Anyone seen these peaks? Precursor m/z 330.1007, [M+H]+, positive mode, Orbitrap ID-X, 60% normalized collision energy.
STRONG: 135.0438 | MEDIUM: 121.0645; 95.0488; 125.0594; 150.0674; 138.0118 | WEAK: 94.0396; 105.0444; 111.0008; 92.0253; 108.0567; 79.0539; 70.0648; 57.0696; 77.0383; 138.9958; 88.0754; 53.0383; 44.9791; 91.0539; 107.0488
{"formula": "C15H15N5O2S", "smiles": "CCn1nnc2c(SCC(=O)c3ccc(OC)cc3)ncnc21"}
